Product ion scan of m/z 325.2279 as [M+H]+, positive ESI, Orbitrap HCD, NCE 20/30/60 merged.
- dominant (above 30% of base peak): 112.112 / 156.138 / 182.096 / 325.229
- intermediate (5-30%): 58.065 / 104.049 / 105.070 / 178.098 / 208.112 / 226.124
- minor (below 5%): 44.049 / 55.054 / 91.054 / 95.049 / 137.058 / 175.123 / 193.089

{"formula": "C21H28N2O", "rdbe": "9", "groups": "alcohol, tertiary amine, aniline nitrogen, benzene ring", "smiles": "OC(CN1CCCCCC1)CN(c1ccccc1)c1ccccc1"}
